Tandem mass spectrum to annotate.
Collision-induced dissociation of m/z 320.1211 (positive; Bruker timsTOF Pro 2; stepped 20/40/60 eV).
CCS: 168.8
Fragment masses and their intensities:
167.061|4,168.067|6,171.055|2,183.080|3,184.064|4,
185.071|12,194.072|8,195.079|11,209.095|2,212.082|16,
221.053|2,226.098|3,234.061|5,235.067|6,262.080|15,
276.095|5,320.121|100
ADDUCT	[M+H]+
NEUTRAL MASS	319.1132
PRECURSOR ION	C16H16F2N3O2+
FRAGMENTS	276.095 C14H12F2N3O+; 262.080 C13H10F2N3O+; 235.067 C12H9F2N2O+; 234.061 C12H8F2N2O+; 194.072 C12H8N3+
FORMULA	C16H15F2N3O2
RDBE	10
GROUPS	aniline nitrogen, nitrile, benzene ring, pyridine, morpholine
SMILES	CC1CN(c2c(C#N)cnc3ccc(OC(F)F)cc23)CCO1
